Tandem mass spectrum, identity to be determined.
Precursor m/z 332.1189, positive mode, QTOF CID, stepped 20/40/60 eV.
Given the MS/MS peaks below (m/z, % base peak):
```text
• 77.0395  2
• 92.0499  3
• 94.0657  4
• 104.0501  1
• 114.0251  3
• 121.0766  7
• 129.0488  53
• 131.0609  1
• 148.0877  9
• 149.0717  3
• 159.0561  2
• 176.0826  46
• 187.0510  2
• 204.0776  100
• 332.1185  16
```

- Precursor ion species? [M+H]+
- Provide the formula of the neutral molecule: C15H17N5O2S
- Index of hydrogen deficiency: 10
- Any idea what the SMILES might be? CCc1csc(NC(=O)Cc2c(C)nc3cc(=O)[nH]n3c2C)n1
- Proposed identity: 2-{5,7-dimethyl-2-oxo-1H,2H-pyrazolo[1,5-a]pyrimidin-6-yl}-N-(4-ethyl-1,3-thiazol-2-yl)acetamide
